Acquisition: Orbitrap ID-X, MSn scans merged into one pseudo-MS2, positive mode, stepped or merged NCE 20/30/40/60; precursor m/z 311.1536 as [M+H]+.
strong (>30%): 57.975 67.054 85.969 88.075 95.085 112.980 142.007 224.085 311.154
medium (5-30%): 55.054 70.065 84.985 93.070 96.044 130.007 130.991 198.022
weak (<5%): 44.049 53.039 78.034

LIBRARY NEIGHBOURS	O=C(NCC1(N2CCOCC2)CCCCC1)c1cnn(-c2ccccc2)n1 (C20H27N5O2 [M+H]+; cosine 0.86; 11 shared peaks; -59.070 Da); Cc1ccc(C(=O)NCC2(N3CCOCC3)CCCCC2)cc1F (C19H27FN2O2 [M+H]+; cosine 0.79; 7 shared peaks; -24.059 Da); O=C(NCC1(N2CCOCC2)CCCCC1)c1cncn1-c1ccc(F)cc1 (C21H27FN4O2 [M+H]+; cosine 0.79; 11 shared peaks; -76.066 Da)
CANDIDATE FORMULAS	C14H22N4O2S (-0.1 ppm), C14H28ClO3P (-0.4 ppm), C11H20F2N4O4 (+3.4 ppm), C13H26O6S (+4.2 ppm); 14 CHNOPSFCl formulas within 5 ppm
FORMULA	C14H22N4O2S
FRAGMENTS	224.085 C10H14N3OS+; 112.980 C3HN2OS+; 95.085 C7H11+; 88.075 C4H10NO+; 67.054 C5H7+
RDBE	6
SMILES	O=C(NCC1(N2CCOCC2)CCCCC1)c1cnsn1
